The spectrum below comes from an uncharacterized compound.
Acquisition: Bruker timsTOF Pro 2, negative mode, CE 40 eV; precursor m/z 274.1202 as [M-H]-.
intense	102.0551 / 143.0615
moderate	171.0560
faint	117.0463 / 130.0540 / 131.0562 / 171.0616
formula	C14H17N3O3
groups	carboxylic acid, amide, benzene ring, imidazole
smiles	CC(C(=O)O)N(C)C(=O)CCc1nc2ccccc2[nH]1
